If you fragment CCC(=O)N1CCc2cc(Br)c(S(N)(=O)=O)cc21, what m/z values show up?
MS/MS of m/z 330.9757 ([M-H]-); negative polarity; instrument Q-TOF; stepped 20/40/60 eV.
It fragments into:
111.0246 100
78.9190 60
195.0454 33
CCS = 218.3
